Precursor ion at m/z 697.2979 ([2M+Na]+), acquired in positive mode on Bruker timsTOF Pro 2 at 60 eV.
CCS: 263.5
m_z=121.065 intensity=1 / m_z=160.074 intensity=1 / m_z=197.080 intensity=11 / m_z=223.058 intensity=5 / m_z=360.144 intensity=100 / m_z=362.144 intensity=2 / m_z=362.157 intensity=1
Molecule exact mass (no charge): 337.1539. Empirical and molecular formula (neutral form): C18H19N5O2. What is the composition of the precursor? C36H38N10NaO4+. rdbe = 12. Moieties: methoxy; urea; benzene ring. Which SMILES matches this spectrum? COc1ccc(CNC(=O)Nc2ncn(Cc3ccccc3)n2)cc1. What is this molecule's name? 3-(1-benzyl-1H-1,2,4-triazol-3-yl)-1-[(4-methoxyphenyl)methyl]urea.
